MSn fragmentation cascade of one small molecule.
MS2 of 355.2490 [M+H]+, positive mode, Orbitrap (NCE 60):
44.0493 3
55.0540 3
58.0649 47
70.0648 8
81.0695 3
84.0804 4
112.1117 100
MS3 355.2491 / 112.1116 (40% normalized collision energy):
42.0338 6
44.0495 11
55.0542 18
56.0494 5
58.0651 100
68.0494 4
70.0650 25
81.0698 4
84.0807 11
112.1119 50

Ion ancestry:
C21H31N4O+, minus C14H17N3O gives C7H14N+
Q: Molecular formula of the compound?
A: C21H30N4O
Q: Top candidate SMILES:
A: O=C(c1cc2cc(C)ccc2[nH]1)N1CCN(CC2CCCCN2C)CC1
